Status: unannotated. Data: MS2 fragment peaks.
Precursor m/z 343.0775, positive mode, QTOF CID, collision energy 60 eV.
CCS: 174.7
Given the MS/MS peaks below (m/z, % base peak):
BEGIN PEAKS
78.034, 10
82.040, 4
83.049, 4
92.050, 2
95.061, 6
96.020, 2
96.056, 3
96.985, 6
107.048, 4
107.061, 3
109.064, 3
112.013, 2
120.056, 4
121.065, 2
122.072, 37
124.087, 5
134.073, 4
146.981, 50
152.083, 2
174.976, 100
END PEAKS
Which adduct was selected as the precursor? [M+H]+
Calculate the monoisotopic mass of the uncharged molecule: 342.0695
What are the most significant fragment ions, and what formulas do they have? 174.976 C7H2ClF2O+; 146.981 C6H2ClF2+; 124.087 C6H10N3+; 122.072 C6H8N3+; 120.056 C6H6N3+; 83.049 C5H7O+; 82.040 C3H4N3+; 78.034 C5H4N+
Q: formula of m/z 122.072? C6H8N3+
Neutral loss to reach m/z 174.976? C7H12N4O
Elemental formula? C14H13ClF2N4O2
Functional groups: amide, benzene ring, aryl fluoride, aryl chloride
Annotated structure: O=C(NCC1CCOC1c1ncn[nH]1)c1cc(F)c(Cl)cc1F
